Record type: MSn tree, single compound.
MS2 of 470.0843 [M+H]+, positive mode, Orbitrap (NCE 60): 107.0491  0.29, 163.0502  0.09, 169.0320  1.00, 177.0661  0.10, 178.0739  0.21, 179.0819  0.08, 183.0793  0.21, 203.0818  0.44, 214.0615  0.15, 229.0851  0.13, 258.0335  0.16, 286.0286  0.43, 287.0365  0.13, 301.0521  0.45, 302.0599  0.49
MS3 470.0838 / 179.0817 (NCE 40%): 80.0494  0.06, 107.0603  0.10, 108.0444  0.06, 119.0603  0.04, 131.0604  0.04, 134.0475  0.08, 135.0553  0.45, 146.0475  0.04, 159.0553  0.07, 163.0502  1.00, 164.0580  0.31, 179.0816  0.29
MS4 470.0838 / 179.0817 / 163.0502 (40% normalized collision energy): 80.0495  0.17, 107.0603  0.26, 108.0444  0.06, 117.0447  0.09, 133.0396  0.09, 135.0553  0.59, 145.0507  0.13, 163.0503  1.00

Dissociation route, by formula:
C22H20N3O5S2+, minus C13H9NO3S2 gives C9H11N2O2+, minus CH4 gives C8H7N2O2+
FORMULA	C22H19N3O5S2
SMILES	COc1cc2ncn(-c3cc(OCc4ccccc4S(C)(=O)=O)c(C#N)s3)c2cc1OC
